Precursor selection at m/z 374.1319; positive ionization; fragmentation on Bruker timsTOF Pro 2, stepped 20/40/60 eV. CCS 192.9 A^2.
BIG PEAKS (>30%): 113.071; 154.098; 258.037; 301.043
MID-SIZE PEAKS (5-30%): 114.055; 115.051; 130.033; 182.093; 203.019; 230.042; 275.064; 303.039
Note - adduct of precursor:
[M+H]+
Elemental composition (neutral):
C14H23N5O3S2
Q: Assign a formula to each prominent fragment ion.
301.043 C10H13N4O3S2+; 275.064 C9H15N4O2S2+; 258.037 C9H12N3O2S2+; 230.042 C8H12N3OS2+; 115.051 C4H7N2O2+; 114.055 C5H8NO2+; 113.071 C5H9N2O+
Rings/DBs:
6
Which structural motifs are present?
amide, imide, urea, thioether, morpholine
What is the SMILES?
CC(Sc1nnc(N2CCOCC2)s1)C(=O)NC(=O)NC(C)(C)C
Name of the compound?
3-tert-butyl-1-(2-{[5-(morpholin-4-yl)-1,3,4-thiadiazol-2-yl]sulfanyl}propanoyl)urea
